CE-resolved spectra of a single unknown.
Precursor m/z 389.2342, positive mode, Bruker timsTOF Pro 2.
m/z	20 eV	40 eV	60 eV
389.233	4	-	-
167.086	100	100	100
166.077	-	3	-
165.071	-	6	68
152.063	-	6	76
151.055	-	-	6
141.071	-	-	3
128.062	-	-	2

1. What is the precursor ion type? [M+H]+
2. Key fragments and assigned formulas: 167.086 C13H11+; 165.071 C13H9+
3. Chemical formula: C24H28N4O
4. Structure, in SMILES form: c1ccc(C(c2ccccc2)N2CCN(Cc3nnc(C4CCC4)o3)CC2)cc1
